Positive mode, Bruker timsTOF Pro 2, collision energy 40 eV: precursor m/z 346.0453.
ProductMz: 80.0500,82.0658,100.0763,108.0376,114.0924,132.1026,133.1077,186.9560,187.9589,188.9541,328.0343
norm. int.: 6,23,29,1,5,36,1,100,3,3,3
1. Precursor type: [M+H]+
2. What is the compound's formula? C14H17BrFNO3
3. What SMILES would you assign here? COC1CC(CO)N(C(=O)Cc2ccc(F)c(Br)c2)C1
